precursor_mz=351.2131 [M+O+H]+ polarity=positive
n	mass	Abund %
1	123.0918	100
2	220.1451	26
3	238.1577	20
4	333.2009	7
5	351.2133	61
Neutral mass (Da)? 334.2117. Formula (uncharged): C16H26N6O2. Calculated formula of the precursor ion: C16H27N6O3+. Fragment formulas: 333.2009 C16H25N6O2+; 220.1451 C12H18N3O+; 123.0918 C7H11N2+. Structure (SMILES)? C1(c2n[nH]c(=O)n2CC)CC(OC)CN1CCc1cnn(CC)c1. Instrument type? Bruker timsTOF Pro 2. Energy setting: 20 eV. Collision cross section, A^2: 183.0.
